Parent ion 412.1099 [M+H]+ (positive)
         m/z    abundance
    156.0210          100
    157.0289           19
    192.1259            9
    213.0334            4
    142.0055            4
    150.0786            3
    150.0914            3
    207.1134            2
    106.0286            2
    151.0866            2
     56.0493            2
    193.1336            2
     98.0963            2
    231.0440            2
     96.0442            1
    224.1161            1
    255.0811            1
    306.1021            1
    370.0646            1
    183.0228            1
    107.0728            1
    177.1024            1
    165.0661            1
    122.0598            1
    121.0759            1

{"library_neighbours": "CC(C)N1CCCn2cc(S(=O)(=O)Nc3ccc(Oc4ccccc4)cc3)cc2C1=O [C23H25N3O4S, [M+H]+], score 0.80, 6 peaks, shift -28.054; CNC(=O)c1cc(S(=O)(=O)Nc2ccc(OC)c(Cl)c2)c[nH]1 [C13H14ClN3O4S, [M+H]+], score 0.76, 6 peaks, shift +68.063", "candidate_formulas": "C18H20Cl2FN5O (-0.7 ppm), C18H22ClN3O4S (+1.6 ppm), C15H29Cl2F2NOS2 (-2.3 ppm), C22H19FNO4P (-2.3 ppm); 106 CHNOPSFCl formulas within 5 ppm", "formula": "C18H22ClN3O4S", "groups": "lactam; methoxy; aniline nitrogen; sulfonamide; benzene ring; aryl chloride", "name": "N-(3-CHLORO-4-METHOXYPHENYL)-1-OXO-2-(PROPAN-2-YL)-1H,2H,3H,4H,5H-PYRROLO[1,2-A][1,4]DIAZEPINE-8-SULFONAMIDE", "smiles": "COc1ccc(NS(=O)(=O)c2cc3n(c2)CCCN(C(C)C)C3=O)cc1Cl", "instrument": "Orbitrap ID-X", "collision_energy": "NCE 45%"}
